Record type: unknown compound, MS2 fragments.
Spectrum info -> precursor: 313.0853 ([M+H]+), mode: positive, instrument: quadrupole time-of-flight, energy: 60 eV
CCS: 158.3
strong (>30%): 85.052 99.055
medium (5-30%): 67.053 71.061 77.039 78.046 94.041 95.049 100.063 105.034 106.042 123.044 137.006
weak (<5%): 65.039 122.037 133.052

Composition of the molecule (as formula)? C13H16N2O5S
Structure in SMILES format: c1c(OCC(=O)N2CCNC(=O)C2)cccc1S(C)(=O)=O
